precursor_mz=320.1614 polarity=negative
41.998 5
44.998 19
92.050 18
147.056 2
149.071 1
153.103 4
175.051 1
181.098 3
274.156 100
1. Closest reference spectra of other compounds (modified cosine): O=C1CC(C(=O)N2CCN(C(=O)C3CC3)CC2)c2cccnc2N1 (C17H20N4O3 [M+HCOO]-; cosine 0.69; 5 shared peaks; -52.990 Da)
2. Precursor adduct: [M+HCOO]-
3. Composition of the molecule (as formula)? C15H21N3O2
4. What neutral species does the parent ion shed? CH2O2 (formic acid from the adduct) to 274.156
5. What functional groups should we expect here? amide; pyridine
6. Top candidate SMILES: Cc1ncccc1C(=O)NCC(=O)NC1CCCCC1
7. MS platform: Orbitrap ID-X
8. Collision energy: stepped or merged NCE 15/20/60
